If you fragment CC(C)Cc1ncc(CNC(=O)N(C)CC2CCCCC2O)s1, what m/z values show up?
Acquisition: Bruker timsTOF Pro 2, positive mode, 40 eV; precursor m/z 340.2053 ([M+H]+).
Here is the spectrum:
strong (>30%): 197.0750 [C9H13N2OS+]
medium (5-30%): 88.0398 95.0863 [C7H11+] 112.0221 [C5H6NS+] 126.1287 [C8H16N+] 142.0695 [C7H12NS+] 152.1078 [C9H14NO+] 154.0205 [C6H6N2OS+] 154.0694 [C8H12NS+] 199.0715
weak (<5%): 98.0069 [C4H4NS+] 144.1393 [C8H18NO+] 155.0278 [C6H7N2OS+]
